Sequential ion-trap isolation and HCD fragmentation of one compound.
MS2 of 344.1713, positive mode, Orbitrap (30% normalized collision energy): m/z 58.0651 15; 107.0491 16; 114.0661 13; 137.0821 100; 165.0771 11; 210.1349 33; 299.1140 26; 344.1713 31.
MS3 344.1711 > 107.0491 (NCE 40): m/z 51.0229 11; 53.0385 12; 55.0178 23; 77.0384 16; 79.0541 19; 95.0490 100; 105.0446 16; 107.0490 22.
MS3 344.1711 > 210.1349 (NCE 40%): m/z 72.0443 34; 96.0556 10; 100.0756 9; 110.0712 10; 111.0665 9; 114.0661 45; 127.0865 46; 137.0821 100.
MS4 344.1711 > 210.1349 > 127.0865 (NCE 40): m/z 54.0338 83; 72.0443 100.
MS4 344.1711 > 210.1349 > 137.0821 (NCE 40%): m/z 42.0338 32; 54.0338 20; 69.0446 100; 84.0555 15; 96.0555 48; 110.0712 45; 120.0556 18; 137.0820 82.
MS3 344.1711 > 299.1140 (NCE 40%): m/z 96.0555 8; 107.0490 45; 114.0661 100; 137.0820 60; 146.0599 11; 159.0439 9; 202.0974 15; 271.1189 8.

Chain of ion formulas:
C17H22N5O3+ -(C10H15N5O2)-> C7H7O+
C17H22N5O3+ -(C8H6O2)-> C9H16N5O+ -(C3H5N3)-> C6H11N2O+
C17H22N5O3+ -(C8H6O2)-> C9H16N5O+ -(C3H7NO)-> C6H9N4+
C17H22N5O3+ -(C2H7N)-> C15H15N4O3+
What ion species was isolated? [M+H]+
Proposed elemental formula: C17H21N5O3
Putative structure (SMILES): C(=O)(Cc1cccc(O)c1)N1Cc2nnc(C)n2CC1C(=O)N(C)C
